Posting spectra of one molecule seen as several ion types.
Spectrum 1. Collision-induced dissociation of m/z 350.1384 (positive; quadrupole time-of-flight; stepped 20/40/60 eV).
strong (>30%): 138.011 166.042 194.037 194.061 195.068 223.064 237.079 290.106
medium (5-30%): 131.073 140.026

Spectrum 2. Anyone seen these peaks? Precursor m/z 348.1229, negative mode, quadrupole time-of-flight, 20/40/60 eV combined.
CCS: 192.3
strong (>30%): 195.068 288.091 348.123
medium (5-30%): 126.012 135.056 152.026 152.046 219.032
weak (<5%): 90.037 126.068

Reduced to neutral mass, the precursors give 349.1311 from 350.1384 as [M+H]+; 349.1302 from 348.1229 as [M-H]-.
FORMULA	C16H20ClN5O2
FRAGMENTS	from the [M+H]+ precursor, 237.079 C12H14ClN2O+, 223.064 C11H12ClN2O+, 195.068 C10H12ClN2+, 194.037 C10H9ClNO+, 166.042 C9H9ClN+
SMILES	COCc1cn(CC(=O)N2CCN(c3cccc(Cl)c3)CC2)nn1
